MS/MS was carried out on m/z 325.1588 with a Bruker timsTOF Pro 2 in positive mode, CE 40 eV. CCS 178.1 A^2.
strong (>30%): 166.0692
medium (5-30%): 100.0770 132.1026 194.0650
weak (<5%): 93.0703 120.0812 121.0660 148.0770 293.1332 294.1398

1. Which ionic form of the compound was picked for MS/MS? [M+H]+
2. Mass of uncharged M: 324.1508
3. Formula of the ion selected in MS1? C16H25N2O3S+
4. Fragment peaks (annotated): 294.1398 C15H22N2O2S+; 194.0650 C10H12NOS+; 166.0692 C9H12NS+; 132.1026 C6H14NO2+; 100.0770 C5H10NO+
5. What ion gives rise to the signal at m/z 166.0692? C9H12NS+
6. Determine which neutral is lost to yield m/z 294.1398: CH3O
7. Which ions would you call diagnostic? 100.0770 = methylene-morpholinium
8. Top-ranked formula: C16H24N2O3S
9. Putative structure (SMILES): COCC1COCCN1C(=O)Cc1csc(C2CCCC2)n1
